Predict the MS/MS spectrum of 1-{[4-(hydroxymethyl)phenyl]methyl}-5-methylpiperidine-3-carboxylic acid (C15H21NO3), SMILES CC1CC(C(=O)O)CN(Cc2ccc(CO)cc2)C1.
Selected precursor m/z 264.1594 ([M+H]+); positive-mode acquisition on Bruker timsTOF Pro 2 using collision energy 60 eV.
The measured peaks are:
77.0395 100 C6H5+
91.0547 69 C7H7+
93.0702 14 C7H9+
103.0547 2 C8H7+
